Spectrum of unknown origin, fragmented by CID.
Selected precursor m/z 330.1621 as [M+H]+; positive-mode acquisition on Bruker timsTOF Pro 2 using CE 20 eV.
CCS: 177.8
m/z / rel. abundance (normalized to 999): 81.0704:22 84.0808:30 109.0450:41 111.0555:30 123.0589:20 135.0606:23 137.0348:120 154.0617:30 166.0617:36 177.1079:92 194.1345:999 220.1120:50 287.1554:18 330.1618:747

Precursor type [M+H]+; M(neutral) = 330.1621 - 1.0073 = 329.1548 Da.
Mass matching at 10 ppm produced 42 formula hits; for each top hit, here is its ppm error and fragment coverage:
C15H21F2N3O3 -0.8 ppm, 94%
C18H20FN3O2 +2.6 ppm, 99%
C15H24FN3O2S -7.6 ppm, 99%
Parsimony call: C18H20FN3O2 (+2.6 ppm, RDBE 10) beats C15H24FN3O2S, which covers the fragments equally but needs more heteroatom kinds.
Product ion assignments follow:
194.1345 C12H17FN+, loss of C6H4N2O2
177.1079 C12H14F+, loss of C6H7N3O2
166.0617 C7H8N3O2+, loss of C11H13F
154.0617 C6H8N3O2+, loss of C12H13F
137.0348 C6H5N2O2+, loss of C12H16FN
111.0555 C5H7N2O+, loss of C13H14FNO
109.0450 C7H6F+, loss of C11H15N3O2; fluorobenzyl
Which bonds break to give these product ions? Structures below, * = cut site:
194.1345 *N1CCCC1(C)Cc1cccc(F)c1
177.1079 *CCCC(*)(C)Cc1cccc(F)c1
166.0617 *CN(*)C(=O)c1cc(C(N)=O)c[nH]1
154.0617 *N(*)C(=O)c1cc(C(N)=O)c[nH]1
So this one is 5-{2-[(3-fluorophenyl)methyl]-2-methylpyrrolidine-1-carbonyl}-1H-pyrrole-3-carboxamide, C18H20FN3O2, with SMILES CC1(Cc2cccc(F)c2)CCCN1C(=O)c1cc(C(N)=O)c[nH]1.
